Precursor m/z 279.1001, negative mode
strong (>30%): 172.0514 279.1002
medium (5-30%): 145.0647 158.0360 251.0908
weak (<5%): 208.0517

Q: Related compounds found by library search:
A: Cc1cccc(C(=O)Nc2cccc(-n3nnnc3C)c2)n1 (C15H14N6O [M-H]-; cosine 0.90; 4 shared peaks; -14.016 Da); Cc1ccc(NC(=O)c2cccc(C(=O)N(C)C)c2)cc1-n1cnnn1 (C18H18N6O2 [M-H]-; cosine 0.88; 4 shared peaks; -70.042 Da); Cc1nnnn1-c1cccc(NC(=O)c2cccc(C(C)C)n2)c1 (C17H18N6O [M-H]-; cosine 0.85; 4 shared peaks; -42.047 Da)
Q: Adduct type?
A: [M-H]-
Q: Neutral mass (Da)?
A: 280.1073
Q: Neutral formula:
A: C14H12N6O
Q: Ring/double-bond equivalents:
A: 12
Q: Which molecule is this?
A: N-[3-(5-methyl-1H-1,2,3,4-tetrazol-1-yl)phenyl]pyridine-2-carboxamide
Q: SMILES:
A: Cc1nnnn1-c1cccc(NC(=O)c2ccccn2)c1
Q: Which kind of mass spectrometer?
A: Bruker timsTOF Pro 2
Q: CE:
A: 20 eV
Q: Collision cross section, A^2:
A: 167.4
